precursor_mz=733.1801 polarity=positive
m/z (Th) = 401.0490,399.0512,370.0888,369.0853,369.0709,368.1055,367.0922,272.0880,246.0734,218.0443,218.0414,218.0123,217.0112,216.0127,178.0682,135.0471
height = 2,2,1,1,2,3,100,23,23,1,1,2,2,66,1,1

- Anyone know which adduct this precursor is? [2M+H]+
- What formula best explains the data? C17H16F2N2O3S
- Index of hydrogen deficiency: 10
- Inferred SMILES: CNS(=O)(=O)c1cc(C(=O)N2CCCc3cc(F)ccc32)ccc1F
- Instrument: Bruker timsTOF Pro 2
- Collision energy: 60 eV
- Collision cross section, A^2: 248.5
